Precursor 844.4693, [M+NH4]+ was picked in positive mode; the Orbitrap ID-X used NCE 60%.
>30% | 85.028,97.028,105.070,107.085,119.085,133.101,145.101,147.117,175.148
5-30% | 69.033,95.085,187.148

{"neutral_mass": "826.4351", "formula": "C42H66O16", "fragments": "175.148 C13H19+, 147.117 C11H15+, 145.101 C11H13+, 119.085 C9H11+, 107.085 C8H11+, 105.070 C8H9+, 97.028 C5H5O2+, 85.028 C4H5O2+", "class": "Lipids and lipid-like molecules > Prenol lipids > Terpene glycosides", "smiles": "CC1CCC2(C(=O)OC3OC(COC4OC(CO)C(O)C(O)C4O)C(O)C(O)C3O)CCC3(C)C(=CCC4C5(C)CCC(O)C(C)(C(=O)O)C5CCC43C)C2C1(C)O"}
